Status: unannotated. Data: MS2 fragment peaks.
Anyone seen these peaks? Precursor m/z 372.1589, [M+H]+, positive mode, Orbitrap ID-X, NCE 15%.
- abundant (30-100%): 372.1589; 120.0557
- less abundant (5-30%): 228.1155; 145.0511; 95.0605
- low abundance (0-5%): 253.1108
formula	C19H22ClN5O
smiles	C(CCCCCN=C(NC#N)Nc1ccncc1)Oc1ccc(Cl)cc1
name	1-[6-(4-chlorophenoxy)hexyl]-2-cyano-3-pyridin-4-ylguanidine
